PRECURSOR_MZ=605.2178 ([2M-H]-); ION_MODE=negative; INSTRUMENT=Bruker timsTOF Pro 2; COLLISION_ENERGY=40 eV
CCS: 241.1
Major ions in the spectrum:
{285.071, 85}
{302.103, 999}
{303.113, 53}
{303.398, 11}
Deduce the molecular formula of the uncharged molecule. C17H13N5O.
